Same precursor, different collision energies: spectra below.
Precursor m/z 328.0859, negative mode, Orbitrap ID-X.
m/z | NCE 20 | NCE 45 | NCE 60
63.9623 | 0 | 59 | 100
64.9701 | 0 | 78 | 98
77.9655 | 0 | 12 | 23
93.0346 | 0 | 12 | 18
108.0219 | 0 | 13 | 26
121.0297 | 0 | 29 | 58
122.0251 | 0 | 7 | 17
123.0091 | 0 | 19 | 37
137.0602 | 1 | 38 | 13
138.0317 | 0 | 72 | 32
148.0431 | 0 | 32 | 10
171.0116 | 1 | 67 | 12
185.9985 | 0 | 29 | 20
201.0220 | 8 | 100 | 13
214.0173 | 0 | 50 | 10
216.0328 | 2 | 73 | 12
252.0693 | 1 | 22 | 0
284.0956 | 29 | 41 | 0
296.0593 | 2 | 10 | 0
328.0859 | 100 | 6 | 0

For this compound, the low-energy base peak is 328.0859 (C14H18NO6S-) and the high-energy base peak is 63.9623 (O2S-).
adduct	[M-H]-
fragments	284.0956 C13H18NO4S-; 252.0693 C12H14NO3S-; 216.0328 C8H10NO4S-; 214.0173 C8H8NO4S-; 201.0220 C8H9O4S-; 185.9985 C7H6O4S-; 171.0116 C7H7O3S-; 148.0431 C5H10NO2S-
formula	C14H19NO6S
smiles	COc1ccc(S(=O)(=O)N2CCC(C(=O)O)CC2)c(OC)c1
